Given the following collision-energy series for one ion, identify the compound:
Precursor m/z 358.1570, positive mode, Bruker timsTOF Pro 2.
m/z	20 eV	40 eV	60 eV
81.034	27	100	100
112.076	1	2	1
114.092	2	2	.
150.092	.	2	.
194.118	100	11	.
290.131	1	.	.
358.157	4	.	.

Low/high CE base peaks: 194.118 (C11H16NO2+) / 81.034 (C5H5O+).
Adduct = [M+H]+
Fragments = 194.118 C11H16NO2+, 81.034 C5H5O+
Formula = C19H20FN3O3
Smiles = Fc1ccccc1-c1noc(CN(Cc2ccco2)CC2CCCO2)n1
Name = {[3-(2-fluorophenyl)-1,2,4-oxadiazol-5-yl]methyl}[(furan-2-yl)methyl][(oxolan-2-yl)methyl]amine
